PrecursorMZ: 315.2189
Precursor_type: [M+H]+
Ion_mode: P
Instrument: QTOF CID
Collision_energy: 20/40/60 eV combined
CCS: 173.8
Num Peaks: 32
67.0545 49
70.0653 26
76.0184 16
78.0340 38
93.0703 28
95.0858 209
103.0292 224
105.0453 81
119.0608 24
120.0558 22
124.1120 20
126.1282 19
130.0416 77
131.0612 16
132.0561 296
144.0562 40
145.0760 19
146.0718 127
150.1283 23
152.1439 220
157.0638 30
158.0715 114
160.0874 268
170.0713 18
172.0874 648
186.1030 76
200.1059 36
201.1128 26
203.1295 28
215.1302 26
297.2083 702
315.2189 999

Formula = C18H26N4O
Precursor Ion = C18H27N4O+
Neutral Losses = H2O (water) to 297.2083
Name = 2-{4-[(1-hydroxycyclohexyl)methyl]-1,4-diazepan-1-yl}pyridine-3-carbonitrile
Smiles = C1CN(CC2(O)CCCCC2)CCN(c2ncccc2C#N)C1
